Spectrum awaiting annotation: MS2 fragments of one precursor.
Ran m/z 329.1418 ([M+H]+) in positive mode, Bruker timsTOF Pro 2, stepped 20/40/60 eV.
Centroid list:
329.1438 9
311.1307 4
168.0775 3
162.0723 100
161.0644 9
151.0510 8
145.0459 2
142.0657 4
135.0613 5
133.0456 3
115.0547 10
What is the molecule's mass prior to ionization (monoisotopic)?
328.1336
What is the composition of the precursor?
C17H18FN4O2+
Identify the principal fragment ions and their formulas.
162.0723 C10H9FN+; 161.0644 C10H8FN+; 115.0547 C9H7+
The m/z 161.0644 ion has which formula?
C10H8FN+
For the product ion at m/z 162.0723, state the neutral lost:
C7H9N3O2
Formula:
C17H17FN4O2
How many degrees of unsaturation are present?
11
Groups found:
amide, benzene ring, indole, aryl fluoride
Translate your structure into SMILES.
Cc1n[nH]c(=O)c(C(=O)NCCc2c[nH]c3ccc(F)cc23)c1C
